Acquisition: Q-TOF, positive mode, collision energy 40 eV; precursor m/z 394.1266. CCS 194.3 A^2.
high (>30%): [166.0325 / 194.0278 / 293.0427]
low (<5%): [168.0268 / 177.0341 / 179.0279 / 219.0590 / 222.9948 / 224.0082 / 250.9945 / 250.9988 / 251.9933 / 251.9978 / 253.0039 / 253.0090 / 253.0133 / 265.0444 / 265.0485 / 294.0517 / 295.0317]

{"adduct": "[M+H]+", "neutral_mass": "393.1181", "fragments": "293.0427 C13H13N2O2S2+, 265.0485 C12H13N2OS2+", "formula": "C18H23N3O3S2", "smiles": "C=CCn1c(SCC(=O)N2CCOC(C)C2)nc2sc(C)c(C)c2c1=O"}
